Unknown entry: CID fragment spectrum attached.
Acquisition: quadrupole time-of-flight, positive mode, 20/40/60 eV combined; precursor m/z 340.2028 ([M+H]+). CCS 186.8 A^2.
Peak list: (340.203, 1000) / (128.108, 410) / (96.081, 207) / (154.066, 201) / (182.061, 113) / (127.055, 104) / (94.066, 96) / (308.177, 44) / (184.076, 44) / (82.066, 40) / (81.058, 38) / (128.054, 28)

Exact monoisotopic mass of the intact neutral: 339.1947
Report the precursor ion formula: C20H26N3O2+
Fragment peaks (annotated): 308.177 C19H22N3O+, 184.076 C12H10NO+, 182.061 C12H8NO+, 154.066 C11H8N+, 128.108 C7H14NO+, 96.081 C6H10N+, 94.066 C6H8N+, 82.066 C5H8N+
m/z 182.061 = C12H8NO+
Neutral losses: CH4O (methanol) to 308.177
Formula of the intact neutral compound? C20H25N3O2
Double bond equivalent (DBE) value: 10
Structural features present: amide; methoxy; tertiary amine; benzene ring; pyridine; pyrrolidine
Q: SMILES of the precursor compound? COC1CC(CN(C)C(=O)c2cncc(-c3ccccc3)c2)N(C)C1
